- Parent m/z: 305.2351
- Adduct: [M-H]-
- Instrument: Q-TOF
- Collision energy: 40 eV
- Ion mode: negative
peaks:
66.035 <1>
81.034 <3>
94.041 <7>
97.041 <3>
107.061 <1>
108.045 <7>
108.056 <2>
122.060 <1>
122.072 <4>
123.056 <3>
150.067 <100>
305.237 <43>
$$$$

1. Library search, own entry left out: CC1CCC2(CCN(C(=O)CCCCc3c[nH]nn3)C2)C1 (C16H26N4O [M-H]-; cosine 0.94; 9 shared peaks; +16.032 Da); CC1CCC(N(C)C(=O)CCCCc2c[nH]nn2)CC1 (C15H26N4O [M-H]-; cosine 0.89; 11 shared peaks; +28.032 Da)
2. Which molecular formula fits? C17H30N4O
3. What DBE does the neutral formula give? 5
4. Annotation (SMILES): c1(CCCCC(=O)N2CCCC(C(C)(C)C)CC2)c[nH]nn1
